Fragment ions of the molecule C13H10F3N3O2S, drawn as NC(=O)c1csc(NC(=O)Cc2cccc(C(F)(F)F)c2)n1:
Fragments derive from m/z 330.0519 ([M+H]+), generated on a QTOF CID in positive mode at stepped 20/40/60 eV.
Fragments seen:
- Dominant (above 30% of base peak): 126.9964 159.0423 313.0259
- Intermediate (5-30%): 99.0011 109.0450 144.0232 167.0309 273.0126 330.0529
- Minor (below 5%): 71.9910 166.0461
